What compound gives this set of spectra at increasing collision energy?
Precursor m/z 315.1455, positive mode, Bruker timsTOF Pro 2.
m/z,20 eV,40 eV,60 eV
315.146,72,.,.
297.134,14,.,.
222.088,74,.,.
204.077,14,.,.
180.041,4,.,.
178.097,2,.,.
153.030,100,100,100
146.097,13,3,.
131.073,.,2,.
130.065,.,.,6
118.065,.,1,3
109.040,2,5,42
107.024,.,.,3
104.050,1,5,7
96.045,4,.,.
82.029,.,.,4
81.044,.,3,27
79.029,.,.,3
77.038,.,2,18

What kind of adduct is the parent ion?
[M+H]+
Give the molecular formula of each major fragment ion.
297.134 C16H17N4O2+; 222.088 C10H12N3O3+; 204.077 C10H10N3O2+; 153.030 C6H5N2O3+; 146.097 C10H12N+; 109.040 C5H5N2O+; 81.044 C4H5N2+; 77.038 C6H5+
Suggest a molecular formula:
C16H18N4O3
Suggested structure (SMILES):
Cn1nc(C(=O)O)cc1C(=O)NC1CC(Nc2ccccc2)C1
